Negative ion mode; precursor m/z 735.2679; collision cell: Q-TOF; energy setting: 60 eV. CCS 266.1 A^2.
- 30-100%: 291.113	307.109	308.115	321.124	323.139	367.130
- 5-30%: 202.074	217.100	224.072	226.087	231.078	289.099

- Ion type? [2M-H]-
- What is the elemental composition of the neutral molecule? C20H20N2O5
- Which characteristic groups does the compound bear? carboxylic acid, amide, methoxy, benzene ring, pyrrolidine
- Top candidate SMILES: c1(C(=O)Nc2cc(C(=O)N3CCCC3)ccc2OC)cccc(C(=O)O)c1
